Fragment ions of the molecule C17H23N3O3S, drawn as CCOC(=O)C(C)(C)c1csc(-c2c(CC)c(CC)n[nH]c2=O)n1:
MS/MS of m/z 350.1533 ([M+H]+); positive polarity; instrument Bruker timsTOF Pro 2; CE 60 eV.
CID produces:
(97.0111,17)
(98.0187,13)
(99.0262,10)
(160.0218,4)
(163.0455,5)
(163.0748,7)
(166.0327,4) C8H8NOS+
(176.0536,100)
(178.0985,59)
(188.0405,4)
(189.0497,19)
(204.0487,5)
(215.0278,4) C11H7N2OS+
(232.0545,16) C11H10N3OS+
(232.0846,5)
(232.1452,4)
(243.0601,7) C13H11N2OS+
(246.0704,7) C12H12N3OS+
(260.0860,23) C13H14N3OS+
(276.1182,36) C14H18N3OS+
Ion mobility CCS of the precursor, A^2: 182.8
